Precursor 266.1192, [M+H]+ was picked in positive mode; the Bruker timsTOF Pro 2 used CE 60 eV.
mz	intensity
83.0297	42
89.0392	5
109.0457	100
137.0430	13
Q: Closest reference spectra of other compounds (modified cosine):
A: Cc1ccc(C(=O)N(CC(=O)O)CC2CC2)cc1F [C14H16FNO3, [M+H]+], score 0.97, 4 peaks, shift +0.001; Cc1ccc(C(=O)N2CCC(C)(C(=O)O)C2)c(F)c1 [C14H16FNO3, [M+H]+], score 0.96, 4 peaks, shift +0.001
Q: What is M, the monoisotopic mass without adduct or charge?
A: 265.1114
Q: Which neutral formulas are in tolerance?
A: C14H16FNO3 (+1.9 ppm), C12H18F3NS (+2.7 ppm), C7H13F2N7O2 (+7.7 ppm); 17 CHNOPSFCl formulas within 10 ppm
Q: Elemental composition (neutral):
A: C14H16FNO3
Q: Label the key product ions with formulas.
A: 109.0457 C7H6F+
Q: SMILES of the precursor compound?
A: Fc1cc(C(=O)N2CCC(C)(C(=O)O)C2)ccc1C
